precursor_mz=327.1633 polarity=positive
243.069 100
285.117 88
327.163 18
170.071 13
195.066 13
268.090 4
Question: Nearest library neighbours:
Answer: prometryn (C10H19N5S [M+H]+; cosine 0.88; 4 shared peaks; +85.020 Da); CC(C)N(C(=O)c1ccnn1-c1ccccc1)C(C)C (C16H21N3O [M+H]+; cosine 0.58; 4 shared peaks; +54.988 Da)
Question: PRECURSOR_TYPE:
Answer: [M+H]+
Question: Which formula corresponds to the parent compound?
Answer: C18H22N4S
Question: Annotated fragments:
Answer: 285.117 C15H17N4S+; 268.090 C15H14N3S+; 243.069 C12H11N4S+
Question: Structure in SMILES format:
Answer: CCCN(CCC)c1nc(SC)nc(-c2ccccc2)c1C#N
Question: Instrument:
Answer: Orbitrap ID-X
Question: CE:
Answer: NCE 45%
